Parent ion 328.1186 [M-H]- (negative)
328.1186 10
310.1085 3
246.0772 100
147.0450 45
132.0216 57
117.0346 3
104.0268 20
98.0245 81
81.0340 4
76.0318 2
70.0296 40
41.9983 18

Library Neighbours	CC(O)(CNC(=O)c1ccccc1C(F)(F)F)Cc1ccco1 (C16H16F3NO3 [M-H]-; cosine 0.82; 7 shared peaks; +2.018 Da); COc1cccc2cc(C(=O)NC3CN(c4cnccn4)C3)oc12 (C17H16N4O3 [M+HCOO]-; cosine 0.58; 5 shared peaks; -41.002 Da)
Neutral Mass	329.1263
Candidate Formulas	C10H23N3O7S (+0.6 ppm), C16H21F2NO2S (-0.7 ppm), C18H19NO5 (-1.4 ppm); 25 CHNOPSFCl formulas within 5 ppm
Formula	C18H19NO5
Fragments	246.0772 C13H12NO4-, 147.0450 C9H7O2-, 132.0216 C8H4O2-, 104.0268 C7H4O-, 98.0245 C4H4NO2-, 81.0340 C5H5O-, 70.0296 C3H4NO-, 41.9983 CNO-
Diagnostic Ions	41.9983 = cyanate
Smiles	COc1cccc2cc(C(=O)NCC(C)(O)Cc3ccco3)oc12
Instrument	Orbitrap ID-X, MSn scans merged into one pseudo-MS2
Collision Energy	NCE 20/30/40/60 merged
